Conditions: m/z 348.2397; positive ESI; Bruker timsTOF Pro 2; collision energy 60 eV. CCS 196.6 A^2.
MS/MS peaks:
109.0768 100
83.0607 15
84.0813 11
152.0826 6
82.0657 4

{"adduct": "[M+H]+", "formula": "C18H29N5O2", "smiles": "Cc1nn(C(C)(C)C)cc1C(C)NC(=O)N1CC(=O)N(CC2CC2)C1"}
